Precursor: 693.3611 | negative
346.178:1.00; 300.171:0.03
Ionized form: [2M-H]-. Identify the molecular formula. C18H25N3O4. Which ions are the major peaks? 346.178 C18H24N3O4-, 300.171 C17H22N3O2-. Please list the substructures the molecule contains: carboxylic acid, amide, methoxy, secondary amine, aniline nitrogen, benzene ring, piperidine. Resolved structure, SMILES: COc1ccccc1N1CCC(NC(=O)C2CCC(C(=O)O)N2)CC1. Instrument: Bruker timsTOF Pro 2. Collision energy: 40 eV. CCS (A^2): 260.6.
